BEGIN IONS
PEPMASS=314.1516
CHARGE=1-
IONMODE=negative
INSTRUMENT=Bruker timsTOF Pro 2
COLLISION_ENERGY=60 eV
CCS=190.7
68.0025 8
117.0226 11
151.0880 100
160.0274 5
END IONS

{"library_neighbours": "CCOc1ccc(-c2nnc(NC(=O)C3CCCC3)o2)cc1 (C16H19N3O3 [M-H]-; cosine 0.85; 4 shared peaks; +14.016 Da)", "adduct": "[M-H]-", "candidate_formulas": "C10H27ClN5O2P (-0.7 ppm), C17H21N3O3 (+1.9 ppm), C8H26N7O2PS (-5.6 ppm), C12H27F2N3S2 (-8.2 ppm); 34 CHNOPSFCl formulas within 10 ppm", "formula": "C17H21N3O3", "groups": "amide, benzene ring", "smiles": "CCOc1ccc(-c2nnc(NC(=O)C3CCCCC3)o2)cc1"}
